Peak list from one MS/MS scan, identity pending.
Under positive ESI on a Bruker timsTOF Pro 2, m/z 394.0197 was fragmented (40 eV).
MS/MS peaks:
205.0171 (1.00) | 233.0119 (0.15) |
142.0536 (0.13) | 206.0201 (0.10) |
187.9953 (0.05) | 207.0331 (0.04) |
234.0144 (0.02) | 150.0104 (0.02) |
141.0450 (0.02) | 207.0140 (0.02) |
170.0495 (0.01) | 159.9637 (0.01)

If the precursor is [M+H]+, then M = 394.0197 - 1.0073 = 393.0124 Da.
201 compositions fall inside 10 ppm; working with C15H12ClN5O2S2 (+0.8 ppm; RDBE 12).
Annotated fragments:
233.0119 C11H6ClN2O2+, loss of C4H7N3S2
187.9953 C5H6N3OS2+, loss of C10H7ClN2O
Parts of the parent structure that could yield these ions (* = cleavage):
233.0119 *C(=O)c1nn(-c2cccc(Cl)c2)ccc1=O
187.9953 *C(=O)Nc1nnc(SCC)s1
Identified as CCSc1nnc(NC(=O)c2nn(-c3cccc(Cl)c3)ccc2=O)s1 (molecular formula C15H12ClN5O2S2).
